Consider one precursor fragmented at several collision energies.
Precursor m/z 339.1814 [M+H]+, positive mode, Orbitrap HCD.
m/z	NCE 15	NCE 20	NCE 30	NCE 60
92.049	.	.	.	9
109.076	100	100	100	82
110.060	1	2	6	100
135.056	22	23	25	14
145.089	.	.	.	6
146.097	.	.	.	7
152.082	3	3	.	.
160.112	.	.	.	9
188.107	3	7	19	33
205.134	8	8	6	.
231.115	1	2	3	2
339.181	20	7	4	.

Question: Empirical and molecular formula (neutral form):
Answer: C19H22N4O2
Question: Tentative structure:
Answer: Cc1ccc(N2CC(NC(=O)NCc3ccccn3)CC2=O)cc1C
